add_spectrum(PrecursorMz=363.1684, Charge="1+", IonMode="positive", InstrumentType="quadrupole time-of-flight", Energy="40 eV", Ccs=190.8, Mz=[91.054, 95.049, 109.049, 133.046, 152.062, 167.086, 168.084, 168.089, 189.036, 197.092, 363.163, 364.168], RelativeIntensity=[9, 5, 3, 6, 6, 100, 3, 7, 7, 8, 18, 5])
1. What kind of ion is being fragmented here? [M+Na]+
2. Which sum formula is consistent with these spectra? C20H24N2O3
3. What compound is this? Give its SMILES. CC(C)(CNC(=O)COC(c1ccccc1)c1ccccc1)C(N)=O
